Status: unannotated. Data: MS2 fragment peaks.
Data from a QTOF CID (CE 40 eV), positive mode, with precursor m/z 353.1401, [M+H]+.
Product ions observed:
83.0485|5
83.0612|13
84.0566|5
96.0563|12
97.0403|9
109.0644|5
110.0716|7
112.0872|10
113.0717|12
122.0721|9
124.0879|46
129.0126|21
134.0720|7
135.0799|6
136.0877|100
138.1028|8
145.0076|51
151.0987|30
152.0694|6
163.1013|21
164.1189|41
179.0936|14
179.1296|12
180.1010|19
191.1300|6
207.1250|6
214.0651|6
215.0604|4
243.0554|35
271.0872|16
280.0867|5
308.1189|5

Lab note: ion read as [M+H]+, so M = 353.1401 - 1.0073 = 352.1328 Da.
Formula: C14H20N6O3S, +3.0 ppm, RDBE 8 (one of 84 candidates at 10 ppm).
MS2 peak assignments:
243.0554 C8H11N4O3S+, loss of C6H10N2
164.1189 C9H14N3+, loss of C5H7N3O3S
145.0076 C4H5N2O2S+, loss of C10H16N4O
136.0877 C7H10N3+, loss of C7H11N3O3S
124.0879 C6H10N3+, loss of C8H11N3O3S
Structure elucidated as CCn1nccc1N1CCCC(NS(=O)(=O)c2ccnn2C)C1=O; its formula is C14H20N6O3S.
